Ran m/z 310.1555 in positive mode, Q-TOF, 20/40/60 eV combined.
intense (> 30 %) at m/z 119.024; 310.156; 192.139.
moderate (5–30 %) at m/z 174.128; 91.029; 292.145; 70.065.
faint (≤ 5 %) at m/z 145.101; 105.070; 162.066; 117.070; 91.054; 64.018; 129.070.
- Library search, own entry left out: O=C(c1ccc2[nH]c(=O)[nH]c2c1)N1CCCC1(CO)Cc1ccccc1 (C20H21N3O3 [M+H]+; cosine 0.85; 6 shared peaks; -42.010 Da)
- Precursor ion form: [M+H]+
- Neutral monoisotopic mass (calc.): 309.1477
- Possible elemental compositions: C18H19N3O2 (+1.6 ppm), C8H17F2N9O2 (+2.9 ppm), C13H19F4N3O (+5.8 ppm), C15H23N3O2S (-9.3 ppm), C16H18F3N3 (+9.5 ppm); 26 CHNOPSFCl formulas within 10 ppm
- Elemental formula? C18H19N3O2
- What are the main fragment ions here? 292.145 C18H18N3O+; 192.139 C12H18NO+; 174.128 C12H16N+; 145.101 C11H13+; 119.024 C6H3N2O+; 105.070 C8H9+; 91.029 C5H3N2+; 70.065 C4H8N+
- SMILES: N#Cc1cc(C(=O)N2CCC(c3ccccc3)C(CO)C2)c[nH]1
